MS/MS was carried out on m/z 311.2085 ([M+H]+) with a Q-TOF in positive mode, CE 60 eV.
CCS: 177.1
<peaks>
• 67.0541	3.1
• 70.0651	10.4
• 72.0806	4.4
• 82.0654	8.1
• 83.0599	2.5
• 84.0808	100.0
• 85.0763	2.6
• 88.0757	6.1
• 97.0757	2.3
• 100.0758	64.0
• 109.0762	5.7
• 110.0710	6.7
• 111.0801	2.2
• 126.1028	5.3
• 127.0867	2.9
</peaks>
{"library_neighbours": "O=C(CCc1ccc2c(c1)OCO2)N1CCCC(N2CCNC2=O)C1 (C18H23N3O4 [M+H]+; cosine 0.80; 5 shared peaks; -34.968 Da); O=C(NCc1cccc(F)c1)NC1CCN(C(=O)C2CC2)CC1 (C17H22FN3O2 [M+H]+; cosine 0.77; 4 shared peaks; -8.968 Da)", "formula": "C15H26N4O3", "fragments": "126.1028 C6H12N3+, 110.0710 C5H8N3+, 109.0762 C6H9N2+, 100.0758 C5H10NO+, 88.0757 C4H10NO+, 84.0808 C5H10N+, 82.0654 C5H8N+, 70.0651 C4H8N+", "groups": "amide, secondary amine, morpholine", "smiles": "CC(C)c1nc(CNC(C(=O)N2CCOCC2)C(C)C)no1"}
